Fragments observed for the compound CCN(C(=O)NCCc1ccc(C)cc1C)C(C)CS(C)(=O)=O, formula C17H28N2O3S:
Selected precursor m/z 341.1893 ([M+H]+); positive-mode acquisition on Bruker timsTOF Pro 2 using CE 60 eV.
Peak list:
72.081:100[C4H10N+] 77.039:2[C6H5+] 79.054:3 86.097:29[C5H12N+] 91.054:14[C7H7+] 95.016:36[C2H7O2S+] 105.070:23[C8H9+] 115.054:8[C9H7+] 116.062:4[C9H8+] 117.070:8[C9H9+] 118.077:7[C9H10+] 131.086:17[C10H11+] 133.102:26[C10H13+] 158.096:3[C11H12N+] 166.090:3[C6H16NO2S+]
